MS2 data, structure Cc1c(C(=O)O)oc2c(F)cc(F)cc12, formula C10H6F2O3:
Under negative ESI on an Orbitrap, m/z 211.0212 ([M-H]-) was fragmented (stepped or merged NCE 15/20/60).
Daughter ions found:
93.014; I=15 | 99.024; I=35 | 113.021; I=12 | 119.030; I=36 "C8H4F-" | 137.020; I=3 "C8H3F2-" | 139.036; I=100 "C8H5F2-" | 167.031; I=93 "C9H5F2O-" | 183.026; I=3 "C9H5F2O2-" | 211.021; I=5 "C10H5F2O3-"
